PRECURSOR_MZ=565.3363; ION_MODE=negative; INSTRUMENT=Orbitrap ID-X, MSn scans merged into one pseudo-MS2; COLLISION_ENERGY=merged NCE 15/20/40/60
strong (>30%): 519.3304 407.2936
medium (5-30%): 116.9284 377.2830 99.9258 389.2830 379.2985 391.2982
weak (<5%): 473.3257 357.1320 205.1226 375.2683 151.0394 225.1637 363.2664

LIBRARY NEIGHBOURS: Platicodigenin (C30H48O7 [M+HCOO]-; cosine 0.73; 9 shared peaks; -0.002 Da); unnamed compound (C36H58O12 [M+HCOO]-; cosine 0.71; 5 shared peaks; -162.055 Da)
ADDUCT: [M+HCOO]-
CANDIDATE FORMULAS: C25H50FN4O2PS (+0.9 ppm), C30H48O7 (-3.7 ppm), C25H45N8O2P (-4.3 ppm); 51 CHNOPSFCl formulas within 5 ppm
FORMULA: C30H48O7
FRAGMENTS: 519.3304 C30H47O7-; 473.3257 C29H45O5-; 407.2936 C28H39O2-; 379.2985 C27H39O-; 377.2830 C27H37O-
NEUTRAL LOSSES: CH2O2 (formic acid from the adduct) to 519.3304
CLASS: Prenol lipids / Triterpenoids
GROUPS: carboxylic acid; alcohol
NAME: Bellericagenin B
SMILES: OCC1(CO)C(O)C(O)CC2(C)C1CCC1(C)C2CC=C2C3C(O)C(C)(C)CCC3(C(=O)O)CCC21C
MAIN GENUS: Poraqueiba
